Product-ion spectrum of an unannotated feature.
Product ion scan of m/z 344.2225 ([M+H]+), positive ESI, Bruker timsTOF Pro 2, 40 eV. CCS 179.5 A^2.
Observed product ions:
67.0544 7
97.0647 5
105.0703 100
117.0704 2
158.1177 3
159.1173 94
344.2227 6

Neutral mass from [M+H]+: 344.2225 - 1.0073 = 343.2152 Da.
Accurate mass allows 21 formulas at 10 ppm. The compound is C21H29NO3 (+1.4 ppm, 8 rings plus double bonds).
Annotated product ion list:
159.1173 C12H15+, loss of C9H15NO3
105.0703 C8H9+, loss of C13H21NO3
97.0647 C6H9O+, loss of C15H21NO2
67.0544 C5H7+, loss of C16H23NO3
Structural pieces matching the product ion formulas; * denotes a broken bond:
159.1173 *C1(c2ccccc2C)CCCC1
67.0544 *C1(*)CCCC1
Identity: 4-[1-(2-methylphenyl)cyclopentanecarbonyl]-1,9-dioxa-4-azaspiro[5.5]undecane, C21H29NO3, structure Cc1ccccc1C1(C(=O)N2CCOC3(CCOCC3)C2)CCCC1.
